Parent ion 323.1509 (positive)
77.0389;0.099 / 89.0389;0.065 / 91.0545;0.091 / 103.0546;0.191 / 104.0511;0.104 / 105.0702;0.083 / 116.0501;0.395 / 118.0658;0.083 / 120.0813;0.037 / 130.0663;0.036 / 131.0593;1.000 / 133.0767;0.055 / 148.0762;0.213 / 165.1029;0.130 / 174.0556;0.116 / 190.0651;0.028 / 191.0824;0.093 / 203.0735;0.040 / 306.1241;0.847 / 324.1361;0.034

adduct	[M+H]+
neutral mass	322.1430
candidate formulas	C18H18N4O2 (+2.0 ppm), C18H26OS2 (+3.5 ppm), C14H24ClFN2O3 (-7.2 ppm); 39 CHNOPSFCl formulas within 10 ppm
formula	C18H18N4O2
diagnostic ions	91.0545 = benzyl/tropylium, 77.0389 = phenyl
smiles	c1(CNC(=O)NCCc2cccc(C(N)=O)c2)ccc(C#N)cc1
instrument	Bruker timsTOF Pro 2
collision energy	stepped 20/40/60 eV
ccs	169.0
